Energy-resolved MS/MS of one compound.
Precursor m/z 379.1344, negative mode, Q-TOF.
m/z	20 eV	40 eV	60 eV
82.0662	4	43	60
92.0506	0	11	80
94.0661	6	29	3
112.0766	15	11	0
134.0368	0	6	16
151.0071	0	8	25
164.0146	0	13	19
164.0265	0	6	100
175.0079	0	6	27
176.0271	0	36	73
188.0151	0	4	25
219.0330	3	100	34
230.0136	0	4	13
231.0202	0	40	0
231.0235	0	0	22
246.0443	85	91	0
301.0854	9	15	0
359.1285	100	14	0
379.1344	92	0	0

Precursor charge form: [M-H]-. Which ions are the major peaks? 359.1285 C18H20ClN4O2-; 301.0854 C15H14ClN4O-; 246.0443 C12H9ClN3O-; 219.0330 C11H8ClN2O-; 176.0271 C10H7ClN-; 112.0766 C6H10NO-; 94.0661 C6H8N-; 92.0506 C6H6N-. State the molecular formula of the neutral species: C18H22ClFN4O2. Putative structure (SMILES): c1(Cl)ccc(-n2ncc(NC(=O)N3CCCOC(CF)C3)c2CC)cc1.
